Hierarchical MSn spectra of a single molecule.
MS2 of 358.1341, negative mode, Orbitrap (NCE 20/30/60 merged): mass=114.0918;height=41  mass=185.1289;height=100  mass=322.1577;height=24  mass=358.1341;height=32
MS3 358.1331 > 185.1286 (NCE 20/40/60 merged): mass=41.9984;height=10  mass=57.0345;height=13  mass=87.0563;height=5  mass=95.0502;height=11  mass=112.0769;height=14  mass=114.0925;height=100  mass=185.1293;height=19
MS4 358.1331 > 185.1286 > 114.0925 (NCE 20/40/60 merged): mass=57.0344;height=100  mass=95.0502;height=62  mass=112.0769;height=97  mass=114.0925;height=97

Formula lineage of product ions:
C16H22ClFN3O3- -(C7H5ClFNO)-> C9H17N2O2- -(C3H5NO)-> C6H12NO-
ADDUCT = [M+Cl]-
FORMULA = C16H22FN3O3
SMILES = CCNC(=O)NC1CCCC(OC(=O)Nc2ccc(F)cc2)C1
NAME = 3-(3-Ethylureido)cyclohexyl (4-fluorophenyl)carbamate
